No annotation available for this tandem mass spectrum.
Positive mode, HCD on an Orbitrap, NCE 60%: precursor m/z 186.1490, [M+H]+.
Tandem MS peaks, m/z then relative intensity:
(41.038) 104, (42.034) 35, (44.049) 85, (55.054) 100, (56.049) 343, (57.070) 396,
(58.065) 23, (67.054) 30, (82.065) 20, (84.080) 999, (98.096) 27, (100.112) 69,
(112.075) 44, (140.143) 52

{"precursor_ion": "C10H20NO2+", "fragments": "84.080 C5H10N+, 57.070 C4H9+, 56.049 C3H6N+, 55.054 C4H7+, 41.038 C3H5+", "formula": "C10H19NO2", "smiles": "CC(C)CN1CCCC(C(=O)O)C1"}
